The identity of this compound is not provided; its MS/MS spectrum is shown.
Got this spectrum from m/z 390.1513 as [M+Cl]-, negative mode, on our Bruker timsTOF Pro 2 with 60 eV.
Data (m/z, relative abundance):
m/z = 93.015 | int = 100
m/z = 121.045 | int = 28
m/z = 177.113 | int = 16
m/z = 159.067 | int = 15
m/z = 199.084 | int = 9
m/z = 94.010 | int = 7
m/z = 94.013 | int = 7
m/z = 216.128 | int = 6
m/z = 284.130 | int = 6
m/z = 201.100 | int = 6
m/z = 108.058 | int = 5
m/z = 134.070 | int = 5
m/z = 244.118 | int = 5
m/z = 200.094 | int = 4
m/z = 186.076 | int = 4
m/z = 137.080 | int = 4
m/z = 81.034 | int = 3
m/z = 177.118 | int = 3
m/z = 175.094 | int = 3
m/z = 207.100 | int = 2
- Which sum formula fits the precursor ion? C16H23ClF2N5O2-
- Fragment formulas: 244.118 C12H16F2NO2-, 177.113 C9H13N4-, 159.067 C8H7N4-, 134.070 C7H8N3-, 93.015 C3H3F2O-
- Which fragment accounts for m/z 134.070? C7H8N3-
- Provide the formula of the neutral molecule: C16H23F2N5O2
- What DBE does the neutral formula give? 7
- Detected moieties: amide; alcohol; tertiary amine; pyrrolidine
- Which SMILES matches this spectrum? Cc1nnc(C2CN(C)CC23CN(C(=O)C(F)(F)C2(O)CCC2)C3)[nH]1
